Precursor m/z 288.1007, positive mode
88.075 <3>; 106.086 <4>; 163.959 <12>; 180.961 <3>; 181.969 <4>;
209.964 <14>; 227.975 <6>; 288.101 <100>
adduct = [M+Na]+
candidate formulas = C14H16FNO3 (+0.2 ppm), C11H21Cl2N3 (+0.9 ppm), C11H17F2NO4 (-4.1 ppm); 10 CHNOPSFCl formulas within 5 ppm
formula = C14H16FNO3
name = 1-(2-fluoro-4-methylbenzoyl)-3-methylpyrrolidine-3-carboxylic acid
smiles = Cc1ccc(C(=O)N2CCC(C)(C(=O)O)C2)c(F)c1
instrument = Orbitrap ID-X
collision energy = NCE 20%
